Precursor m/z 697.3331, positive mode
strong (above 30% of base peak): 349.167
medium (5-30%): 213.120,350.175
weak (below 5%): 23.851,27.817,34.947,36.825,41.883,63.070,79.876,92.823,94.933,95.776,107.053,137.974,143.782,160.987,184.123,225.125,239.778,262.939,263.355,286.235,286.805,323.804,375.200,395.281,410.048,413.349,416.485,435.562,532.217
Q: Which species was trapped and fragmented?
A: [2M+H]+
Q: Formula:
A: C17H24N4O2S
Q: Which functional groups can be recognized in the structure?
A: aniline nitrogen, sulfonamide, benzene ring, pyrimidine
Q: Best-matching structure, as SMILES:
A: CCN(CC)S(=O)(=O)c1cc(C)c(C)c(NCc2ncccn2)c1
Q: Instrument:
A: Bruker timsTOF Pro 2
Q: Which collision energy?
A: 20/40/60 eV combined
Q: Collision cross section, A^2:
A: 249.8
